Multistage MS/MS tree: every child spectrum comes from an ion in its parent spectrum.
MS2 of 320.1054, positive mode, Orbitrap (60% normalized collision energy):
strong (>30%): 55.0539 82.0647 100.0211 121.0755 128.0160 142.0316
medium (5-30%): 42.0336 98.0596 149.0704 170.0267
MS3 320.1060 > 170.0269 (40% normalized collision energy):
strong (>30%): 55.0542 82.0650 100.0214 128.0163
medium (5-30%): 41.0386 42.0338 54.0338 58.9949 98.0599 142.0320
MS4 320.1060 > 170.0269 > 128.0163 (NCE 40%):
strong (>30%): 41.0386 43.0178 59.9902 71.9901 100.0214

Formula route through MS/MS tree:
C15H18N3O3S+ -(C8H10N2O)-> C7H8NO2S+ -(C2H2O)-> C5H6NOS+
1. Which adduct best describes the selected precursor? [M+H]+
2. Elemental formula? C15H17N3O3S
3. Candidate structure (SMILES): CC(=O)Nc1ccc(NC(=O)CSc2nc(C)c(C)o2)cc1
4. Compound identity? N-[4-(acetylamino)phenyl]-2-[(4,5-dimethyl-1,3-oxazol-2-yl)sulfanyl]acetamide
